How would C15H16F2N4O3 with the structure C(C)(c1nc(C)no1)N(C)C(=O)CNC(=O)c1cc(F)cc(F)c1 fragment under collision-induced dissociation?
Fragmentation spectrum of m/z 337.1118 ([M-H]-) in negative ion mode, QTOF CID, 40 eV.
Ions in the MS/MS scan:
    mass=113.0216, rel=100, ann=C6H3F2-
    mass=152.0319, rel=90, ann=C8H4F2N-
    mass=113.0360, rel=81, ann=C4H5N2O2-
    mass=196.0211, rel=51, ann=C9H4F2NO2-
    mass=167.0461, rel=38
    mass=132.0257, rel=29, ann=C8H3FN-
    mass=93.0152, rel=25
    mass=170.0420, rel=11, ann=C8H6F2NO-
    mass=99.0564, rel=9, ann=C4H7N2O-
    mass=227.0658, rel=9, ann=C10H9F2N2O2-
    mass=227.0600, rel=7
    mass=139.0513, rel=6, ann=C6H7N2O2-
